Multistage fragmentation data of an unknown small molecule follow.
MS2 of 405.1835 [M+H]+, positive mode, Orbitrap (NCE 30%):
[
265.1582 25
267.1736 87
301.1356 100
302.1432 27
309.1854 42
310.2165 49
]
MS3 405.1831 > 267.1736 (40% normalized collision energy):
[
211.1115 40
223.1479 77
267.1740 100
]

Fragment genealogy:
C23H30ClO4+ -(C4H7ClO3)-> C19H23O+
- Which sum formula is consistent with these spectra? C23H29ClO4
- Which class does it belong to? Lipids and lipid-like molecules > Steroids and steroid derivatives > Pregnane steroids
- Which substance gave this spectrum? chlormadinone acetate
- Molecular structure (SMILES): CC(=O)OC1(C(C)=O)CCC2C3C=C(Cl)C4=CC(=O)CCC4(C)C3CCC21C
